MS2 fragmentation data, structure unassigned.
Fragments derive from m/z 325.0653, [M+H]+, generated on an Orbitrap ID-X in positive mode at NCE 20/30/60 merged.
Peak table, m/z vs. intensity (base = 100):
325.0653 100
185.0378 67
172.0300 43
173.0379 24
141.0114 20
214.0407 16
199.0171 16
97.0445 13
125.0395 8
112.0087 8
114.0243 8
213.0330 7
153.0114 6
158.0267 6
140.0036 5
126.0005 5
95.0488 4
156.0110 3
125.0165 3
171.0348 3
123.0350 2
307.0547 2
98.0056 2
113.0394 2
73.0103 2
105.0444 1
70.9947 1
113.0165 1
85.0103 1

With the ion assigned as [M+H]+, the free molecule has mass 325.0653 - 1.0073 = 324.0580.
formula_candidates=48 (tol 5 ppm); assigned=C14H13FN2O4S; error=+0.1 ppm; rdbe=9
Main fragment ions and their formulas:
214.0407 C8H10N2O3S+, loss of C6H4FO
199.0171 C7H7N2O3S+, loss of C7H7FO
185.0378 C7H9N2O2S+, loss of C7H5FO2
173.0379 C6H9N2O2S+, loss of C8H5FO2
172.0300 C6H8N2O2S+, loss of C8H6FO2
141.0114 C5H5N2OS+, loss of C9H9FO3
97.0445 C6H6F+, loss of C8H8N2O4S
Fragmentation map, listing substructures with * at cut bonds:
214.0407 *CC(=O)Nc1nc(C)c(C(=O)OC)s1
199.0171 *C(=O)Nc1nc(C)c(C(=O)OC)s1
185.0378 *CC(=O)Nc1nc(C)c(C(*)=O)s1
173.0379 *Nc1nc(C)c(C(=O)OC)s1
Spectrum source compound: C(=O)(OC)c1sc(NC(=O)COc2ccccc2F)nc1C, C14H13FN2O4S.
